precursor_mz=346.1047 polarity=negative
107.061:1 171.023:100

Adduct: [M-H]-
Neutral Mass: 347.1115
Formula: C14H19F2N3O3S
Precursor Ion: C14H18F2N3O3S-
Fragments: 171.023 C6H7N2O2S-
Rdbe: 6
Smiles: CS(=O)(=O)c1ccnc(NC(=O)NCCC2CCC(F)(F)C2)c1
Instrument: Orbitrap ID-X
Collision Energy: NCE 30%
